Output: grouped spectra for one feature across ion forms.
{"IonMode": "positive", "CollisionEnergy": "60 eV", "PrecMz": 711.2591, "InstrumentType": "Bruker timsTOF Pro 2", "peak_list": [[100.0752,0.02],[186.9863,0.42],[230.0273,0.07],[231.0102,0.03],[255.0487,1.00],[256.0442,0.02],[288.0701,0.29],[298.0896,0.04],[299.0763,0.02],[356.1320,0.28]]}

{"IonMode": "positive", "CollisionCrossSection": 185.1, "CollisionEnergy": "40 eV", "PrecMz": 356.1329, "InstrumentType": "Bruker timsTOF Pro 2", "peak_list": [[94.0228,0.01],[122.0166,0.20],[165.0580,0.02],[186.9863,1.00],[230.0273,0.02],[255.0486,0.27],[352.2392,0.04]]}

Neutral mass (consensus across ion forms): 355.1259 from 711.2591 as [2M+H]+, 355.1256 from 356.1329 as [M+H]+
What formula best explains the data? C17H22FNO4S. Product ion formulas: from the [M+H]+ precursor, 255.0486 C12H12FO3S+, 186.9863 C7H4FO3S+, 122.0166 C7H3FO+. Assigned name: 4-[5-(cyclopentanesulfonyl)-2-fluorobenzoyl]-3-methylmorpholine. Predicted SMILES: CC1COCCN1C(=O)c1cc(S(=O)(=O)C2CCCC2)ccc1F.
